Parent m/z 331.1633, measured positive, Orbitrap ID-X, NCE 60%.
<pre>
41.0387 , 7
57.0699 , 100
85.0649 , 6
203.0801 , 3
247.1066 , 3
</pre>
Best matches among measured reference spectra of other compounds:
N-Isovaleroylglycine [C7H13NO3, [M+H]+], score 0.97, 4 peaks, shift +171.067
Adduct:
[M+H]+
Possible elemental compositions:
C16H21F3N2O2 (+1.5 ppm), C13H22F4N2O3 (-1.9 ppm), C10H26N4O6S (-3.9 ppm); 22 CHNOPSFCl formulas within 5 ppm
Q: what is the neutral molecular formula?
C16H21F3N2O2
What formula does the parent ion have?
C16H22F3N2O2+
Groups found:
amide; aniline nitrogen; benzene ring; morpholine; trifluoromethyl
Write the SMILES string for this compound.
CC(C)CC(=O)Nc1cc(C(F)(F)F)ccc1N1CCOCC1
